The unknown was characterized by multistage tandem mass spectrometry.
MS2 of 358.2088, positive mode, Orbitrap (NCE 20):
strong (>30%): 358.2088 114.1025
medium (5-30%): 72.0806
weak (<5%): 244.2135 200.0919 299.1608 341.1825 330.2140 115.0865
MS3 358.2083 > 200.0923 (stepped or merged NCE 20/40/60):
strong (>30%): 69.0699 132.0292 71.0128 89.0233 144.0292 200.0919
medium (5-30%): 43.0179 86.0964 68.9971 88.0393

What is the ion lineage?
C15H28N5O5+ -(C6H14N4O)-> C9H14NO4+
adduct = [M+H]+
formula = C15H27N5O5
smiles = CC(C)CC(NC(=O)C1OC1C(=O)O)C(=O)NCCCCN=C(N)N
